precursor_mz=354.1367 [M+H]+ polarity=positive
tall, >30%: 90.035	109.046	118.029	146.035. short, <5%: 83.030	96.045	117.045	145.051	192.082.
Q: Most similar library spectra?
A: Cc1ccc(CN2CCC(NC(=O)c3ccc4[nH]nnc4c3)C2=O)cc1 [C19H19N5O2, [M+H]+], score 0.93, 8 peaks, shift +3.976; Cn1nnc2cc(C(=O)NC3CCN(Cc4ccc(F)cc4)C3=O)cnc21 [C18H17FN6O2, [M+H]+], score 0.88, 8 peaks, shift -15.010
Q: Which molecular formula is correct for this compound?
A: C18H16FN5O2
Q: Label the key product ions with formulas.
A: 109.046 C7H6F+
Q: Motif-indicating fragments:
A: 109.046 = fluorobenzyl
Q: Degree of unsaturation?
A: 13
Q: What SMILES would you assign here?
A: O=C(NC1CCN(Cc2ccc(F)cc2)C1=O)c1ccc2[nH]nnc2c1
Q: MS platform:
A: Bruker timsTOF Pro 2
Q: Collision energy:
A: 40 eV
Q: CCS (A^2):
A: 188.8
